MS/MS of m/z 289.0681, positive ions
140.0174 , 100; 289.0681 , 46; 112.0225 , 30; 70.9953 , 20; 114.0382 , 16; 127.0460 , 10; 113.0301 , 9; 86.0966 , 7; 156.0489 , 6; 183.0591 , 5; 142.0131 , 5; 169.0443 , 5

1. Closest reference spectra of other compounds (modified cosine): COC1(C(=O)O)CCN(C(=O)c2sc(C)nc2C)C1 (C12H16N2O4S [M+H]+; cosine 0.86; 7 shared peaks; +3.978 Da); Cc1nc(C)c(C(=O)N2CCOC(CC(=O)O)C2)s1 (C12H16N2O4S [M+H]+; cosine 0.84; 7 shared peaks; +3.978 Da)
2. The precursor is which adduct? [M+H]+
3. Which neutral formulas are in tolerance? C9H16ClF2N2O2P (+0.8 ppm), C11H16N2O3S2 (+2.0 ppm), C7H15F2N4O2PS (-4.6 ppm), C6H17ClN6OS2 (+5.0 ppm), C10H19Cl2FN2S (-7.6 ppm); 53 CHNOPSFCl formulas within 10 ppm
4. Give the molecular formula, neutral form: C11H16N2O3S2
5. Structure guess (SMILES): Cc1nc(C)c(C(=O)N2CCCS(=O)(=O)CC2)s1
6. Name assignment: 4-(2,4-dimethyl-1,3-thiazole-5-carbonyl)-1lambda6,4-thiazepane-1,1-dione
7. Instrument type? Bruker timsTOF Pro 2
8. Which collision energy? 40 eV
9. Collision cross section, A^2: 162.7
